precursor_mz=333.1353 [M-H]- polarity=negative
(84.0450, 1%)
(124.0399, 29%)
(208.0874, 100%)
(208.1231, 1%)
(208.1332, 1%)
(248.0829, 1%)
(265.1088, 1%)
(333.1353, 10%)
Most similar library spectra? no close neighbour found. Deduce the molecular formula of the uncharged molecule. C19H18N4O2. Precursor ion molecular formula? C19H17N4O2-. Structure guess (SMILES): O=C(CNC(=O)C1CC1)Nc1ccc(-n2cnc3ccccc32)cc1. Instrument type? Orbitrap ID-X. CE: 30% (normalized).
